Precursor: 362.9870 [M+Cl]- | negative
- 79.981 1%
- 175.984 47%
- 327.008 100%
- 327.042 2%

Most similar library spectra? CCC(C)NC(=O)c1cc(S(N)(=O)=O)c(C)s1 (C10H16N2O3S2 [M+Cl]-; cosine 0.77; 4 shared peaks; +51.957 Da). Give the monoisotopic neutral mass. 328.0163. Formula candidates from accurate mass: C9H10F2N2O7S (-0.2 ppm), C8H6ClFN10S (+1.8 ppm), C10H11F3N2O3S2 (+3.9 ppm), C8H14ClN4O4PS (+4.3 ppm); 54 CHNOPSFCl formulas within 5 ppm. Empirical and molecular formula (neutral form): C10H11F3N2O3S2. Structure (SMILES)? NS(=O)(=O)c1ccc(CC(=O)NC2(C(F)(F)F)CC2)s1. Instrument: Orbitrap ID-X. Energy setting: 20% (normalized).
